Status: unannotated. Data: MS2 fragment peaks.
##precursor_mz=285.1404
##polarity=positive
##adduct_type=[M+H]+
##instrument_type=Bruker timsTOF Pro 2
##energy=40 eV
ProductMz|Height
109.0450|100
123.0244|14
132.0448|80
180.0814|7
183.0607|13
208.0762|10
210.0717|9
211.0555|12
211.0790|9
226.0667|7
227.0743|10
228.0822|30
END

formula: C17H17FN2O
smiles: O=C(NC1CC1)c1ccccc1NCc1cccc(F)c1
name: N-cyclopropyl-2-{[(3-fluorophenyl)methyl]amino}benzamide
